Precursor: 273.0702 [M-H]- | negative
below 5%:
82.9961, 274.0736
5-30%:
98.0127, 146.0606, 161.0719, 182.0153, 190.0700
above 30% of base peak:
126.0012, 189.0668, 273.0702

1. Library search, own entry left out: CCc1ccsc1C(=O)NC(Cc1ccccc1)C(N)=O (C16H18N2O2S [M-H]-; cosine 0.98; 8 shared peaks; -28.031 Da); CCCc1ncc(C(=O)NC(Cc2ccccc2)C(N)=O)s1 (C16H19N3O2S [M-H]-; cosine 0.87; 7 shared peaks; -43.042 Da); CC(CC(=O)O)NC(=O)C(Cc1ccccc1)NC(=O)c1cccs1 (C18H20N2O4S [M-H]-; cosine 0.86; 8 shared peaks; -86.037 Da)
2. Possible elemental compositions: C14H14N2O2S (-0.4 ppm), C11H12F2N2O4 (+3.5 ppm), C11H15FN2O3S (-4.6 ppm); 41 CHNOPSFCl formulas within 10 ppm
3. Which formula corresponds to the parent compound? C14H14N2O2S
4. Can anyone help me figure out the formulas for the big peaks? 189.0668 C10H9N2O2-; 182.0153 C7H6N2O2S-; 146.0606 C9H8NO-; 126.0012 C5H4NOS-; 98.0127 C3H2N2O2-
5. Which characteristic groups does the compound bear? amide; benzene ring; thiophene
6. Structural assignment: c1ccccc1CC(NC(=O)c1cccs1)C(N)=O
7. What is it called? 3-phenyl-2-[(thiophen-2-yl)formamido]propanamide
8. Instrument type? Bruker timsTOF Pro 2
9. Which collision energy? 20 eV
10. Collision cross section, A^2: 162.2
